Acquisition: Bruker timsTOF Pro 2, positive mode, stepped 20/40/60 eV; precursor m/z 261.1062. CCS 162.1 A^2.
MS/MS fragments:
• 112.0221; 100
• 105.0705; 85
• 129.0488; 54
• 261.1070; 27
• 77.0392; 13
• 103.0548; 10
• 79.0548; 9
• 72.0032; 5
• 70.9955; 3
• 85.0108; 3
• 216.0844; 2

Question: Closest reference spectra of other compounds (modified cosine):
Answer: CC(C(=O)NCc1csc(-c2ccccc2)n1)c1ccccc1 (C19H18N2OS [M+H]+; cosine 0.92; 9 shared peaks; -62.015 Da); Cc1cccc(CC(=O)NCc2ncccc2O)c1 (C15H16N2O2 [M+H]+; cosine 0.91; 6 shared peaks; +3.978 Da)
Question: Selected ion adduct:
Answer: [M+H]+
Question: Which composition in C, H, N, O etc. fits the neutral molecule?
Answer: C14H16N2OS
Question: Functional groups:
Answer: amide, benzene ring, thiazole
Question: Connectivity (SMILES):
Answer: C(C(=O)NCc1nc(C)cs1)c1ccc(C)cc1
Question: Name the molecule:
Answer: N-[(4-methyl-1,3-thiazol-2-yl)methyl]-2-(4-methylphenyl)acetamide
